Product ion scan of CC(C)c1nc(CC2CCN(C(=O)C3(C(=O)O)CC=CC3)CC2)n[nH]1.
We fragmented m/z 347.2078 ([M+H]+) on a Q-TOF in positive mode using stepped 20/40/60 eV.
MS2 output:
strong (>30%): 303.2191 [C17H27N4O+] 209.1770 [C11H21N4+] 192.1503 [C11H18N3+]
medium (5-30%): 285.2086 [C17H25N4+] 242.1660 235.1563 [C12H19N4O+] 180.1505 [C10H18N3+] 164.1189 [C9H14N3+] 138.1034 [C7H12N3+] 125.0955
weak (<5%): 176.1189 [C10H14N3+] 150.1033 [C8H12N3+]
